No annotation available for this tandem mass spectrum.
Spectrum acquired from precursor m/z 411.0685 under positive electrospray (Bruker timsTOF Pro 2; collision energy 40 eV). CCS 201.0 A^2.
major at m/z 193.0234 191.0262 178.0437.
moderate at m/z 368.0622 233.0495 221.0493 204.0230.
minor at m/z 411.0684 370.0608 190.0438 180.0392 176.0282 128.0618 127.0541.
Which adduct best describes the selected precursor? [M+H]+. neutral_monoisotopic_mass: 410.0604. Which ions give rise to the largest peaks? 204.0230 C9H6N3OS+; 191.0262 C11H8ClO+; 178.0437 C8H8N3S+. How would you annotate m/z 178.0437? C8H8N3S+. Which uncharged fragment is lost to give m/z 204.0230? C11H10ClNO. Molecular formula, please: C20H15ClN4O2S. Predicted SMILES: Cc1nc(-c2ncccn2)sc1C(=O)NCc1ccc(-c2ccc(Cl)cc2)o1.
